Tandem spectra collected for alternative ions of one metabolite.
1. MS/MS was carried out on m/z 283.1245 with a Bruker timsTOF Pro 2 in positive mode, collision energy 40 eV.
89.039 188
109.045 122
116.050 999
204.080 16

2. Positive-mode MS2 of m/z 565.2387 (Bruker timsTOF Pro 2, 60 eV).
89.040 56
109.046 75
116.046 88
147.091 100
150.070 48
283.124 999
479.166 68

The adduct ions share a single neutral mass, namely 282.1172 from 283.1245 as [M+H]+; 282.1157 from 565.2387 as [2M+H]+.
FORMULA	C17H15FN2O
FRAGMENTS	from the [2M+H]+ precursor, 283.124 C17H16FN2O+, 150.070 C9H9FN+, 147.091 C9H11N2+
SMILES	CN(Cc1cccc(C#N)c1)C(=O)Cc1ccc(F)cc1
NAME	N-[(3-cyanophenyl)methyl]-2-(4-fluorophenyl)-N-methylacetamide
